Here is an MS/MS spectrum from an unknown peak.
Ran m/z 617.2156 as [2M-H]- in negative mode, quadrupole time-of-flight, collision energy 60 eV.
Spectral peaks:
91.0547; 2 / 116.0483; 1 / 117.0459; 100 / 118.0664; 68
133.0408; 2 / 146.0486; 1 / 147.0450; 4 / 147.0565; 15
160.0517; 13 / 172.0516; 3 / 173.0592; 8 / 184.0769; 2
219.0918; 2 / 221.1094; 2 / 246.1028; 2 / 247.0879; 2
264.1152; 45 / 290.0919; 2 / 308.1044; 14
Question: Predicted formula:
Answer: C17H15N3O3
Question: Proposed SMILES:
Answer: O=C(NC(Cc1ccccc1)C(=O)O)c1ccc2nccn2c1
